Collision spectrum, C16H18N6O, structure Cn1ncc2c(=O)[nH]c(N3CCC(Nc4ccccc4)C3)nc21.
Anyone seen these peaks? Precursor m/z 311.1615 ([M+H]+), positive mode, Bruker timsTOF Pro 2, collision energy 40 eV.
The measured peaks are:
149.047 = 100 C6H5N4O+
190.073 = 30 C8H8N5O+
218.105 = 20 C10H12N5O+
178.073 = 6 C7H8N5O+
70.067 = 5 C4H8N+
189.077 = 2 C9H9N4O+
CCS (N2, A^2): 175.4
